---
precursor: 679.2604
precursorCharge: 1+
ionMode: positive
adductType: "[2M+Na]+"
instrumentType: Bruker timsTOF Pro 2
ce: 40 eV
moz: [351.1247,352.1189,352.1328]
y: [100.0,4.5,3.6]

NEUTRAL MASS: 328.1358
FORMULA: C17H20N4OS
FRAGMENTS: 351.1247 C17H20N4NaOS+
